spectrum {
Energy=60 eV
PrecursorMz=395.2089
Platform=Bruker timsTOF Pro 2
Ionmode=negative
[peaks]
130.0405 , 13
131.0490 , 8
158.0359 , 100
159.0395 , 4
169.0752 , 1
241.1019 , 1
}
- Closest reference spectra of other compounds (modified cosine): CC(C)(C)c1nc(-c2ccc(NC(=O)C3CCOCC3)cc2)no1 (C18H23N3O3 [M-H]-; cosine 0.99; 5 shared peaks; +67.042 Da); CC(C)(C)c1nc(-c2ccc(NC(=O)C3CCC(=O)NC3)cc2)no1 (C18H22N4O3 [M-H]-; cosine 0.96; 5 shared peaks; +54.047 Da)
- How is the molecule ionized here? [M-H]-
- Formulas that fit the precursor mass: C22H28N4O3 (+0.1 ppm), C20H30F2N4S (+0.6 ppm), C12H26F2N10O3 (+1.1 ppm), C15H33FN6OS2 (+5.2 ppm); 63 CHNOPSFCl formulas within 10 ppm
- Formula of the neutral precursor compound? C22H28N4O3
- Any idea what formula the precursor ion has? C22H27N4O3-
- Determine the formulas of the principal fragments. 158.0359 C8H4N3O-, 131.0490 C9H7O-, 130.0405 C7H4N3-
- The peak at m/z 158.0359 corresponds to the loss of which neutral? C14H23NO2
- Compound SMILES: CC(C)(C)c1nc(-c2ccc(NC(=O)C3CCN(C(=O)C4CC4)CC3)cc2)no1
